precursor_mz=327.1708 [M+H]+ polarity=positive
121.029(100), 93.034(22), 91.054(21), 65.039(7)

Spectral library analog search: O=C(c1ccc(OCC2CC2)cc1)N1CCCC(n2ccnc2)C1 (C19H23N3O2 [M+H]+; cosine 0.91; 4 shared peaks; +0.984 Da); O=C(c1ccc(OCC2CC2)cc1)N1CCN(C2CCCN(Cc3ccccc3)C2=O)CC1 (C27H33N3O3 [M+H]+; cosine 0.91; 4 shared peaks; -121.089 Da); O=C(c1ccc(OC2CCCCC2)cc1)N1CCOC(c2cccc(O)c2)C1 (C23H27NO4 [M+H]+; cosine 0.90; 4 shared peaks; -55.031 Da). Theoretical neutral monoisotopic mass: 326.1630. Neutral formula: C19H22N2O3. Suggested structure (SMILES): CCC(CNC(=O)c1ccccc1OCC(N)=O)c1ccccc1. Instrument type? Bruker timsTOF Pro 2. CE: 60 eV. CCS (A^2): 179.2.
